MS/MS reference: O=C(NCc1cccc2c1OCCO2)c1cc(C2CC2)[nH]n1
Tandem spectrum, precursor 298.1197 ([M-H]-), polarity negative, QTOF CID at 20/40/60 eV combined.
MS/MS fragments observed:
strong (>30%): 150.068 [C7H8N3O-] 298.119 [C16H16N3O3-]
weak (<5%): 107.060 [C6H7N2-] 178.066
Ion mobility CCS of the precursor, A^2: 186.0
